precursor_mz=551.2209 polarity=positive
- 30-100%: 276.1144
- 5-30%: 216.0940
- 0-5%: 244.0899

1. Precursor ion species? [2M+H]+
2. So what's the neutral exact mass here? 275.1070
3. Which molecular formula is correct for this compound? C14H14FN3O2
4. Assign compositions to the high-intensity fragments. 276.1144 C14H15FN3O2+
5. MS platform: Bruker timsTOF Pro 2
6. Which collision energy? 60 eV
7. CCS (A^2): 235.3
